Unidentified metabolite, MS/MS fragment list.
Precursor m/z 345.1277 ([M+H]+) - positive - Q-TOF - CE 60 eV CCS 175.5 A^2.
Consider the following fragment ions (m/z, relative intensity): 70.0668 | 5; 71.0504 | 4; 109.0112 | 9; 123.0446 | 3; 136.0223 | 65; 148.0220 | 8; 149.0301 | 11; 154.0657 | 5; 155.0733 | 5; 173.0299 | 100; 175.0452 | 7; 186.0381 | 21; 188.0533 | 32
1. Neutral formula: C18H20N2O3S
2. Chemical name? 2-(1-{2-[2-(1,3-benzothiazol-2-yl)pyrrolidin-1-yl]-2-oxoethyl}cyclopropyl)acetic acid
3. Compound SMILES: OC(=O)CC1(CC(=O)N2CCCC2c2nc3ccccc3s2)CC1
